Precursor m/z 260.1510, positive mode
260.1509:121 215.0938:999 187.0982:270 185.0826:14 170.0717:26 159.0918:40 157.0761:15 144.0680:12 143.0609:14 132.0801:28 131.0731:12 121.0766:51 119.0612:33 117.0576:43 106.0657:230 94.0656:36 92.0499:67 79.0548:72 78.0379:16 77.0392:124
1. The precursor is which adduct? [M+H]+
2. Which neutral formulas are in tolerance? C13H17N5O (+1.6 ppm), C12H22ClN3O (-5.5 ppm), C8H17F4N5 (+6.6 ppm); 8 CHNOPSFCl formulas within 10 ppm
3. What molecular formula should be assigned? C13H17N5O
4. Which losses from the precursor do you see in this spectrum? C2H7N (dimethylamine or ethylamine) to 215.0938
5. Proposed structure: Cc1ccc(CNc2[nH]ncc2C(=O)N(C)C)nc1
6. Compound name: N,N-dimethyl-5-{[(5-methylpyridin-2-yl)methyl]amino}-1H-pyrazole-4-carboxamide
7. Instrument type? Bruker timsTOF Pro 2
8. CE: stepped 20/40/60 eV
9. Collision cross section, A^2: 159.1
